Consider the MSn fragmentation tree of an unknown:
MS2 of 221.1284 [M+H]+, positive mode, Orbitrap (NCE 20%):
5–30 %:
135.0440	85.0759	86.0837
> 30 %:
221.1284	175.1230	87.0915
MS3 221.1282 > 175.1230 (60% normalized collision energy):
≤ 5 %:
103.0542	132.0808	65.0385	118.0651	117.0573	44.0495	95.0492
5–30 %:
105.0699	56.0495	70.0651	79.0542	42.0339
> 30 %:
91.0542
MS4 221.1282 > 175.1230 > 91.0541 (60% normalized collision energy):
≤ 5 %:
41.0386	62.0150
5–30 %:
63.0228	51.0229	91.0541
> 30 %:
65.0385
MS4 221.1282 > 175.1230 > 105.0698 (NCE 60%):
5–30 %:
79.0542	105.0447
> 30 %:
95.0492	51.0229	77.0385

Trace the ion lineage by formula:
C12H17N2O2+ -(CH2O2)-> C11H15N2+ -(C4H8N2)-> C7H7+
1. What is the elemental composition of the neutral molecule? C12H16N2O2
2. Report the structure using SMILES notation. O=C(O)C(c1ccccc1)N1CCNCC1
